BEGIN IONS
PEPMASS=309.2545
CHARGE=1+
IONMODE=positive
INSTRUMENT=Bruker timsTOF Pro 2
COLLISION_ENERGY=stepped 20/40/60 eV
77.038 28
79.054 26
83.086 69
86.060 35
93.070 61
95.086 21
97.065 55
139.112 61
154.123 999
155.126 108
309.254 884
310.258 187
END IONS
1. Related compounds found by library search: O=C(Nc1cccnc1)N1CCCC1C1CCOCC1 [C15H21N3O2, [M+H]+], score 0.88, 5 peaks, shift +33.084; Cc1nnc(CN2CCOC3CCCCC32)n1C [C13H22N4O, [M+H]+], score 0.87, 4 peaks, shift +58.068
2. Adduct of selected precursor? [M+H]+
3. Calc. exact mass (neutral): 308.2464
4. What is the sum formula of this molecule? C18H32N2O2
5. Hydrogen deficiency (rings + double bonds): 4
6. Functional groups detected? amide, secondary amine
7. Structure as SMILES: CC1(C)C(NCCNC(=O)CC2CCCC2)C2CCCOC21
